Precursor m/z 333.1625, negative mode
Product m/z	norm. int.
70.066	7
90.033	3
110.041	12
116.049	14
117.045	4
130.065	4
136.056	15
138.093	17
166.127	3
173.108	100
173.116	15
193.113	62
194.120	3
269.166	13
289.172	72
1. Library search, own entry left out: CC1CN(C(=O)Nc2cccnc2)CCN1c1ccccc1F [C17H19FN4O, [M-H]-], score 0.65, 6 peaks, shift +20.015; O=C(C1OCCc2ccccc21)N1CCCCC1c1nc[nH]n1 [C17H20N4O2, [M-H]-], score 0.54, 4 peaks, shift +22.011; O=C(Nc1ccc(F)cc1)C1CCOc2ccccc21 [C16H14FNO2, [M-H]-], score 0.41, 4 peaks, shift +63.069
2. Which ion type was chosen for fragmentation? [M-H]-
3. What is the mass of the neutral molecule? 334.1693
4. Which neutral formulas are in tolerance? C9H25F2N6O3P (+1.2 ppm), C18H23FN2O3 (+1.5 ppm), C13H27ClN6S (-2.6 ppm), C16H23ClN6 (+7.5 ppm), C14H19FN8O (+9.5 ppm); 37 CHNOPSFCl formulas within 10 ppm
5. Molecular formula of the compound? C18H23FN2O3
6. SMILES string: O=C(O)C1(C(=O)N2CCCN(c3ccccc3F)CC2)CCCC1
7. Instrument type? Bruker timsTOF Pro 2
8. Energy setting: 20/40/60 eV combined
9. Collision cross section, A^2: 257.3
